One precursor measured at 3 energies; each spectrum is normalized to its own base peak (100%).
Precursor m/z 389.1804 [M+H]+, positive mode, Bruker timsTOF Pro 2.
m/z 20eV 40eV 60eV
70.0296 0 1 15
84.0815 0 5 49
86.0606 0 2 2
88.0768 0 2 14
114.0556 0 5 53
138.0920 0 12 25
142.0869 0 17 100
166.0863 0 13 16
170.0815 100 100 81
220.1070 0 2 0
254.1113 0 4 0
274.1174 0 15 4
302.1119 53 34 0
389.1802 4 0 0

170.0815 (C8H12NO3+) is most intense at low collision energy but is overtaken by 142.0869 (C7H12NO2+) at high collision energy.
What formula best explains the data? C17H23F3N4O3
Annotated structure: O=C(CCC(=O)N1CCCC(n2ccc(C(F)(F)F)n2)C1)N1CCOCC1
